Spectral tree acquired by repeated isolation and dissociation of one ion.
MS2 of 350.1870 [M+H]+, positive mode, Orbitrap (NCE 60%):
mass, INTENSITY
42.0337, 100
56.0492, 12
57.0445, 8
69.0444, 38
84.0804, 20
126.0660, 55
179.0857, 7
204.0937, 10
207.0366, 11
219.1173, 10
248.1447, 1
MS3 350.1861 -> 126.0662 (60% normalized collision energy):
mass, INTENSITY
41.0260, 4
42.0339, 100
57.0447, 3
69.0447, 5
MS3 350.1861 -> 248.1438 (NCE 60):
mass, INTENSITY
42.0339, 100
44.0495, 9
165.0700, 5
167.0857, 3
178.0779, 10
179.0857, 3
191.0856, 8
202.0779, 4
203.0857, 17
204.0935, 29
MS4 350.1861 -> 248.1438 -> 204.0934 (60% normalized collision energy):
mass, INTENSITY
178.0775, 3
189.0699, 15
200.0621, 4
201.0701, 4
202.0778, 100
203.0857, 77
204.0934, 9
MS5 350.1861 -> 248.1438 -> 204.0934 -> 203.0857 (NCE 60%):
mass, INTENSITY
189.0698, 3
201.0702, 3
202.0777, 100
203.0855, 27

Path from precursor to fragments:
C21H24N3O2+ -(C16H16O)-> C5H8N3O+
C21H24N3O2+ -(C3H6N2O2)-> C18H18N+ -(C2H6N)-> C16H12+ -(H)-> C16H11+
formula	C21H23N3O2
smiles	Cc1noc(CN2CCC(O)(c3ccc(-c4ccccc4)cc3)CC2)n1
